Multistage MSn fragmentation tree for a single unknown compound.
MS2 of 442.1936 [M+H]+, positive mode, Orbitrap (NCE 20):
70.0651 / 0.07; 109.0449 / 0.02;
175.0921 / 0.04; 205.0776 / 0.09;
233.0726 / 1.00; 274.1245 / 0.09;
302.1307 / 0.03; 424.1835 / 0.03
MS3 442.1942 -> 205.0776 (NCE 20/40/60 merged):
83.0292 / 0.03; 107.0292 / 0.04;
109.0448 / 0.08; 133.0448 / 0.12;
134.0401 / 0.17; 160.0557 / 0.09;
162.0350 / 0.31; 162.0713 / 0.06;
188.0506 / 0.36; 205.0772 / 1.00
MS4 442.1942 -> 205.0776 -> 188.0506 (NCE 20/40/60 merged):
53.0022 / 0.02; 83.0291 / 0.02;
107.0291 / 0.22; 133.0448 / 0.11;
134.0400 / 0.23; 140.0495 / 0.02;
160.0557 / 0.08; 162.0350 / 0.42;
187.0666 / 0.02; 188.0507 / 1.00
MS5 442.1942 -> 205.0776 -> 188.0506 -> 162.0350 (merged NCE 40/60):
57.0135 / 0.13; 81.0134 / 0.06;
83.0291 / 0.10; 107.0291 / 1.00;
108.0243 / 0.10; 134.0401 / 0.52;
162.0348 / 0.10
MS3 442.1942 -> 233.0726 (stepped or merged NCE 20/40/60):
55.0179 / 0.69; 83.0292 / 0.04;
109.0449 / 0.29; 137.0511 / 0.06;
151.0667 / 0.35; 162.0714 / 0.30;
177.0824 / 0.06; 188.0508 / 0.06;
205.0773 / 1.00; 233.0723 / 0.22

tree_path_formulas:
C24H26F2N3O3+ -(C13H16FNO2)-> C11H10FN2O+ -(H3N)-> C11H7FNO+ -(C2H2)-> C9H5FNO+
C24H26F2N3O3+ -(C12H16FNO)-> C12H10FN2O2+
FORMULA	C24H25F2N3O3
SMILES	Cc1cc(-c2noc(CCC(=O)N3CCCC3CC(O)c3ccc(F)cc3)n2)ccc1F
